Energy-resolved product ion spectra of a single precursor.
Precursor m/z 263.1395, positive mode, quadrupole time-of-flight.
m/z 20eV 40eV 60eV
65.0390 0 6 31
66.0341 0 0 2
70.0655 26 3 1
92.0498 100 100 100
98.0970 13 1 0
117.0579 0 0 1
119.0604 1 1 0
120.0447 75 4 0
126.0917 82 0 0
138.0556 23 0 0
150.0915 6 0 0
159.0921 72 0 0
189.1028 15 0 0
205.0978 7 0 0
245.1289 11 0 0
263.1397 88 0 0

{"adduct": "[M+H]+", "fragments": "245.1289 C14H17N2O2+; 189.1028 C11H13N2O+; 159.0921 C10H11N2+; 138.0556 C7H8NO2+; 126.0917 C7H12NO+; 120.0447 C7H6NO+; 98.0970 C6H12N+; 92.0498 C6H6N+", "formula": "C14H18N2O3", "smiles": "Cc1cccc(C(=O)N(CC(C)C(=O)O)C2CC2)n1", "name": "3-[N-cyclopropyl-1-(6-methylpyridin-2-yl)formamido]-2-methylpropanoic acid"}
